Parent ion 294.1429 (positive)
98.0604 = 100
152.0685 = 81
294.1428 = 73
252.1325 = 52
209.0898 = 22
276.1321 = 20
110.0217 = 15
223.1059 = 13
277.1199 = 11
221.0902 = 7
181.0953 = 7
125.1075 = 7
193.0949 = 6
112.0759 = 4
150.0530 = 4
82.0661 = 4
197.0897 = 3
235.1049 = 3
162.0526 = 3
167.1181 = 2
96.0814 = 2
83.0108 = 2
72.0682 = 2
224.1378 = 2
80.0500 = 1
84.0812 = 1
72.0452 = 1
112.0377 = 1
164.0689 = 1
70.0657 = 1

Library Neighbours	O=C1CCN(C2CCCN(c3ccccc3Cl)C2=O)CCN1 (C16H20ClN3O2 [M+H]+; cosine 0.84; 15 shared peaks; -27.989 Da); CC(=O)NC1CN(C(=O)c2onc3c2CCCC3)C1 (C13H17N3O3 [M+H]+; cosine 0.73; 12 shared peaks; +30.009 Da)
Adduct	[M+H]+
Candidate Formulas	C12H18F3N3O2 (+1.7 ppm), C10H15N9O2 (+2.6 ppm), C12H24ClN3OS (+9.4 ppm); 18 CHNOPSFCl formulas within 10 ppm
Formula	C12H18F3N3O2
Precursor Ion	C12H19F3N3O2+
Fragments	276.1321 C12H17F3N3O+; 252.1325 C10H17F3N3O+; 223.1059 C9H14F3N2O+; 221.0902 C9H12F3N2O+; 209.0898 C8H12F3N2O+; 152.0685 C6H9F3N+; 110.0217 C3H3F3N+; 98.0604 C5H8NO+
Groups	lactam, tertiary amine, trifluoromethyl
Smiles	O=C1CCN(C2CCCN(CC(F)(F)F)C2=O)CCN1
Instrument	Bruker timsTOF Pro 2
Collision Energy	20/40/60 eV combined
Ccs	163.3
